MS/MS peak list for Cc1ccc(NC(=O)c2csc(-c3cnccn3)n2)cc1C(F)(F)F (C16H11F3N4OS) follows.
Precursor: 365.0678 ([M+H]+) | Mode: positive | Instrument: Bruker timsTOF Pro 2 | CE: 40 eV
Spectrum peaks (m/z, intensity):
Mz = [347.0584, 192.0046, 190.0074, 162.0126, 135.0016, 79.0288]
intensity = [5.4, 7.3, 100.0, 26.5, 3.7, 2.2]
label = ["C16H10F3N4S+", "", "C8H4N3OS+", "C7H4N3S+", "", "C4H3N2+"]
CCS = 182.5
